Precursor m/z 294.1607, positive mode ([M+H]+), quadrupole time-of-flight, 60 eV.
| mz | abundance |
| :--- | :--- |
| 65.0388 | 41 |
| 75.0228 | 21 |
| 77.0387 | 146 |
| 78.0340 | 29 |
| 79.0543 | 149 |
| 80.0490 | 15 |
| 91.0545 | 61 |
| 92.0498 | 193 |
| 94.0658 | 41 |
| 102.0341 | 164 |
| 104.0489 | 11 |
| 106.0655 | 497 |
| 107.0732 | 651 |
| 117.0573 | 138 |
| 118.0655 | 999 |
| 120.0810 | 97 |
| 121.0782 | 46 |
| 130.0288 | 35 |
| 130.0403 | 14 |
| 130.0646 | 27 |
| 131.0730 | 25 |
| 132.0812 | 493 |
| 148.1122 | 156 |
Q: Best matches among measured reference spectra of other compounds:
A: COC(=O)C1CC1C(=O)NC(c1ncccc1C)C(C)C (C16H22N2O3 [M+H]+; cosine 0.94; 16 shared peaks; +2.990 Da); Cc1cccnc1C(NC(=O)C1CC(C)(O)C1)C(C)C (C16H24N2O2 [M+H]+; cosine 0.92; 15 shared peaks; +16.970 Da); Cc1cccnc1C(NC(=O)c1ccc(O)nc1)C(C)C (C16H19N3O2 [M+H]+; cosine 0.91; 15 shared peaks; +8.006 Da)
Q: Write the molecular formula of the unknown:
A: C18H19N3O
Q: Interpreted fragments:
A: 148.1122 C10H14N+; 132.0812 C9H10N+; 107.0732 C7H9N+; 106.0655 C7H8N+; 102.0341 C7H4N+; 92.0498 C6H6N+; 79.0543 C6H7+; 77.0387 C6H5+
Q: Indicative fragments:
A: 77.0387 = phenyl
Q: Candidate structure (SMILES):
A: c1ccc(C(=O)NC(c2ncccc2C)C(C)C)cc1C#N
